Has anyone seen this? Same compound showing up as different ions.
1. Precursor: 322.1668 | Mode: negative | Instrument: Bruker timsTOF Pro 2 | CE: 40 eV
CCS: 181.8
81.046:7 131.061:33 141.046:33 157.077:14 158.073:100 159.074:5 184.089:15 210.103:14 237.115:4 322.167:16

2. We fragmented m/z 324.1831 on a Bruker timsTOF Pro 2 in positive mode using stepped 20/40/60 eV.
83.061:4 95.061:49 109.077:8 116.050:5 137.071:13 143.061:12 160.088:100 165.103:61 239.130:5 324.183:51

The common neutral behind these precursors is 323.1741 from 322.1668 as [M-H]-; 323.1758 from 324.1831 as [M+H]+.
Give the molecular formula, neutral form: C18H21N5O
Label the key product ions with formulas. from the [M+H]+ precursor, 165.103 C9H13N2O+, 160.088 C9H10N3+, 143.061 C9H7N2+, 137.071 C7H9N2O+, 95.061 C5H7N2+
Give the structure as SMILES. Cc1cccc2c(NC3CCCOC3c3cnn(C)c3)ncnc12
